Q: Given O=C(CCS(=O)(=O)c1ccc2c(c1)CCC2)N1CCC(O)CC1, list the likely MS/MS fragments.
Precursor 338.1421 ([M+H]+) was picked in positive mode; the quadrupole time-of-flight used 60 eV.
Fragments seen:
84.081   0.43 <C5H10N+> / 91.054   0.09 <C7H7+> / 93.070   0.07 / 102.092   0.12 <C5H12NO+> / 103.055   0.09 <C8H7+> / 104.062   0.06 <C8H8+> / 115.055   0.39 <C9H7+> / 116.063   0.89 <C9H8+> / 137.043   0.30 <C8H9S+> / 138.092   0.08 <C8H12NO+> / 147.027   0.18 <C9H7S+> / 165.037   1.00 <C9H9OS+>
